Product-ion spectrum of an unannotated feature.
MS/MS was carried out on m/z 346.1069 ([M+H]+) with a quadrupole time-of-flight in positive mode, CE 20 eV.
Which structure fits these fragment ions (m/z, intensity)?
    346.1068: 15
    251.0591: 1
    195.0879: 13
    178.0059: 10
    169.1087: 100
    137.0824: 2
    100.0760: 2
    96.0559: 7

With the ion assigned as [M+H]+, the free molecule has mass 346.1069 - 1.0073 = 345.0996.
Taking C16H16ClN5O2 from the 76 candidates at 10 ppm (+1.1 ppm error, RDBE 11).
How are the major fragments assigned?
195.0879 C8H11N4O2+, loss of C8H6ClN
178.0059 C9H5ClNO+, loss of C7H12N4O
169.1087 C7H13N4O+, loss of C9H4ClNO
96.0559 C4H6N3+, loss of C12H11ClN2O2
Possible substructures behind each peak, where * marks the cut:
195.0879 *C(=O)N1CC(OC)CC1c1ncn[nH]1
178.0059 *C(=O)c1cc2ccc(Cl)cc2[nH]1
169.1087 *N1CC(OC)CC1c1ncn[nH]1
96.0559 *CC(*)c1ncn[nH]1
The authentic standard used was 6-chloro-2-[(2S,4R)-4-methoxy-2-(1H-1,2,4-triazol-5-yl)pyrrolidine-1-carbonyl]-1H-indole, C16H16ClN5O2, SMILES COC1CC(c2ncn[nH]2)N(C(=O)c2cc3ccc(Cl)cc3[nH]2)C1.
